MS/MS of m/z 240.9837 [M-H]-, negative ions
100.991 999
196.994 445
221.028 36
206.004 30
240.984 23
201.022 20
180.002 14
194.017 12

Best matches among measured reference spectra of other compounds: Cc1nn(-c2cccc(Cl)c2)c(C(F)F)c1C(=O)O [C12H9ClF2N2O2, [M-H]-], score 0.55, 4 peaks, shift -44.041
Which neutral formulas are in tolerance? C5H5F3N4S2 (+0.8 ppm), C9H7ClN2O2S (-2.9 ppm), C10H8ClO3P (+4.2 ppm); 13 CHNOPSFCl formulas within 5 ppm
What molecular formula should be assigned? C9H7ClN2O2S
Fragment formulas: 196.994 C8H6ClN2S-; 100.991 C3H2ClN2-
MS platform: Orbitrap ID-X
Collision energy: 20% (normalized)
